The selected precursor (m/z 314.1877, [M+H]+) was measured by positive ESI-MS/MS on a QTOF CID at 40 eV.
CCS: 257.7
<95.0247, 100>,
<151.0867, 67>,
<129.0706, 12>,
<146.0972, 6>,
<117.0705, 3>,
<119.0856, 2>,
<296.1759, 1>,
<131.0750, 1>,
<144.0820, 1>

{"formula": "C18H23N3O2", "precursor_ion": "C18H24N3O2+", "smiles": "CC(C)Cn1cc(C(=O)N2CCc3ccccc3C2CO)cn1", "name": "{2-[1-(2-methylpropyl)-1H-pyrazole-4-carbonyl]-1,2,3,4-tetrahydroisoquinolin-1-yl}methanol"}
